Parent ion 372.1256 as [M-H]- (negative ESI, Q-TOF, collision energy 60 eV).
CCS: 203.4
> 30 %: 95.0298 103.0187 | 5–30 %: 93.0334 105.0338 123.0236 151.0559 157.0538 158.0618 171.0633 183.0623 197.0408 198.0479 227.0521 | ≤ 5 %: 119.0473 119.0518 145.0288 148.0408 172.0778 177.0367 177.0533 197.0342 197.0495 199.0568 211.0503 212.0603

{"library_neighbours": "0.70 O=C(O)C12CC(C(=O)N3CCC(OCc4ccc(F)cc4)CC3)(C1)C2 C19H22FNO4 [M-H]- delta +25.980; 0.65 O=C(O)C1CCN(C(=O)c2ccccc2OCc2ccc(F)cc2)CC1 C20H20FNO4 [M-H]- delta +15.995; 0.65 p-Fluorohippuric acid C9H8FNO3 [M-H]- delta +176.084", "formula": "C20H20FNO5", "precursor_ion": "C20H19FNO5-", "fragments": "171.0633 C12H8F-, 103.0187 C7H3O-, 95.0298 C6H4F-", "rdbe": "11", "smiles": "OC(=O)CC1CN(C(=O)c2ccccc2OCc2ccc(F)cc2)CCO1", "name": "2-(4-{2-[(4-fluorophenyl)methoxy]benzoyl}morpholin-2-yl)acetic acid"}
